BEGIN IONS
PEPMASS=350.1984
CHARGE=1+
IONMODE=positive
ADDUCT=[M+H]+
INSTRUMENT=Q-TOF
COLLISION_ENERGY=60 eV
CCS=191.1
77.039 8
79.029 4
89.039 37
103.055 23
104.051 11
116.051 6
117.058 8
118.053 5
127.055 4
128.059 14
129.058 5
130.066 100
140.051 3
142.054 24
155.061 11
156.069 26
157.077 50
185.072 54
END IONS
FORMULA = C20H23N5O
FRAGMENTS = 185.072 C11H9N2O+, 157.077 C10H9N2+, 156.069 C10H8N2+, 130.066 C9H8N+, 89.039 C7H5+
SMILES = Cc1cc(C(=O)N2CCC(Cc3ncc[nH]3)CC2)ccc1-n1cccn1
